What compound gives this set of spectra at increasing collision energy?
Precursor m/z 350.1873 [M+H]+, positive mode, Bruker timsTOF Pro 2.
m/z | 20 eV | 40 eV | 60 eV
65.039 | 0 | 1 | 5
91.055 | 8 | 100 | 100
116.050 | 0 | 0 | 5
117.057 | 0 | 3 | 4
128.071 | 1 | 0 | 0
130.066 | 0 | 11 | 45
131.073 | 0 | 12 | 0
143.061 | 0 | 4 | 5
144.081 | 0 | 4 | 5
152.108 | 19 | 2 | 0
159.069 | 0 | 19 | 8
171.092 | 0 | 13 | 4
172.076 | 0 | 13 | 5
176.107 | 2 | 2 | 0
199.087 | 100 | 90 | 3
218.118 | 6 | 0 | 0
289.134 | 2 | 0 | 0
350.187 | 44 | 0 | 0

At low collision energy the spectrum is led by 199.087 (C12H11N2O+); at high energy, 91.055 (C7H7+) takes over.
Q: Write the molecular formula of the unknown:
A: C21H23N3O2
Q: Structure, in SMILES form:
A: N#CCc1ccc(NC(=O)CC2CN(Cc3ccccc3)CCO2)cc1
